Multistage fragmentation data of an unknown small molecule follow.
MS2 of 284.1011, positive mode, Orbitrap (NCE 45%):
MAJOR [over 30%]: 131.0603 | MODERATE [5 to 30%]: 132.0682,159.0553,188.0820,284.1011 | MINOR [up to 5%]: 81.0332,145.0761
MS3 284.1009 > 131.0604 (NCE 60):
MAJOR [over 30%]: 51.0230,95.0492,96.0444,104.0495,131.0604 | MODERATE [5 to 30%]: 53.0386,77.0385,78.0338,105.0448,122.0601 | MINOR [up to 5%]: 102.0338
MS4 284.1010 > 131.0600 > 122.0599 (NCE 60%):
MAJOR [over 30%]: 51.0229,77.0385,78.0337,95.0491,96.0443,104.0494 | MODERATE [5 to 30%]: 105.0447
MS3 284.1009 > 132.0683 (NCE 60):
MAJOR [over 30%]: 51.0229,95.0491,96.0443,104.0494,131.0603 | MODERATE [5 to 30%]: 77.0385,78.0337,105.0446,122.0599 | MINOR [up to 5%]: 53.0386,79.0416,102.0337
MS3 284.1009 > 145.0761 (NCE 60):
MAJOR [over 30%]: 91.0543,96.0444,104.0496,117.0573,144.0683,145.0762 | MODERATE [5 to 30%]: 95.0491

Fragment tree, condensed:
C13H13F3N3O+ -(C5H6F3NO)-> C8H7N2+
C13H13F3N3O+ -(C5H5F3NO)-> C8H8N2+
adduct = [M+H]+
formula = C13H12F3N3O
smiles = O=C(Cc1c[nH]c2ncccc12)N1CC(C(F)(F)F)C1
